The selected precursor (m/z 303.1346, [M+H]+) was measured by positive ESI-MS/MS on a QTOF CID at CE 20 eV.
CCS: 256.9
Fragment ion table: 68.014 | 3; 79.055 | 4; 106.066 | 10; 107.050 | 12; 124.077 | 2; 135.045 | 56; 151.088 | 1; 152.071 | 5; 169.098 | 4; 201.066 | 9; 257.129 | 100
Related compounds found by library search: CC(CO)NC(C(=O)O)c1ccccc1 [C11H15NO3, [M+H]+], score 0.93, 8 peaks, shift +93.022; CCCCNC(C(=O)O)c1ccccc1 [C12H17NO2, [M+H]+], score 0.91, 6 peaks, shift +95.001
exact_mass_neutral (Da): 302.1267
Neutral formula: C16H18N2O4
Annotate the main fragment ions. 257.129 C15H17N2O2+; 201.066 C11H9N2O2+; 169.098 C8H13N2O2+; 152.071 C8H10NO2+; 135.045 C8H7O2+; 107.050 C7H7O+; 106.066 C7H8N+; 79.055 C6H7+
Which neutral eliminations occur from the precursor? CH2O2 (formic acid (or H2O + CO)) to 257.129
How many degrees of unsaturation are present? 9
2D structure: c1c(C(C)CC)noc1C(=O)NC(C(=O)O)c1ccccc1
